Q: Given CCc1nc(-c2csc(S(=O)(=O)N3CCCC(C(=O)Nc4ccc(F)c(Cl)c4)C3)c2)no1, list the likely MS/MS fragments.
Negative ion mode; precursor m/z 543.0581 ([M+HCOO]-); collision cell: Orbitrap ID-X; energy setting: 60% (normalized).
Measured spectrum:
326.0627 4
284.0159 15 C12H11ClNO3S-
270.0366 16
227.9897 5
201.9741 5
193.0431 5 C11H10ClO-
179.0275 100
144.0014 47
123.0016 27
121.9938 16
97.0401 23 C4H5N2O-
64.9697 5 HO2S-
